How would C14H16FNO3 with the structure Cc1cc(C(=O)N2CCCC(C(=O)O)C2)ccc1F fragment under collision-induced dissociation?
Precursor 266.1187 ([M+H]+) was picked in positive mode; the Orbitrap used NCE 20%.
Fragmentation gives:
MZ & Height \\
84.0806 & 6 \\
112.0755 & 16 \\
137.0395 & 100 \\
220.1131 & 3 \\
248.1078 & 17 \\
266.1184 & 22 \\
